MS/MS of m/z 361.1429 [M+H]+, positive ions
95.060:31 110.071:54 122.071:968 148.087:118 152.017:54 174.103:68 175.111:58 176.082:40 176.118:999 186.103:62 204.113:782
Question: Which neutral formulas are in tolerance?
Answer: C18H21ClN4O2 (+0.9 ppm), C17H21N4O3P (+1.4 ppm), C12H22F2N2O8 (+3.3 ppm), C17H26Cl2N2O2 (-4.2 ppm), C13H29O7PS (-4.3 ppm); 46 CHNOPSFCl formulas within 5 ppm
Question: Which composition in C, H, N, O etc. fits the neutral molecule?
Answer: C18H21ClN4O2
Question: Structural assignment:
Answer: COc1ccc(Cl)cc1NC(=O)C1CCN(c2ccc(C)nn2)CC1
Question: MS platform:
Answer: Orbitrap ID-X
Question: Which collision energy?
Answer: NCE 45
